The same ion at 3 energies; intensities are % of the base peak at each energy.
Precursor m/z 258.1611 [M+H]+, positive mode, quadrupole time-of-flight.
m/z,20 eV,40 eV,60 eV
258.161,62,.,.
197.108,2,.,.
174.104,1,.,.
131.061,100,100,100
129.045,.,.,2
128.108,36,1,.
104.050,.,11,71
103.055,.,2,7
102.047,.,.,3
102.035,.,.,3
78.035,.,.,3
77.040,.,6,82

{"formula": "C15H19N3O", "smiles": "c1(CN2CCOCC2C2CC2)n[nH]c2ccccc12"}
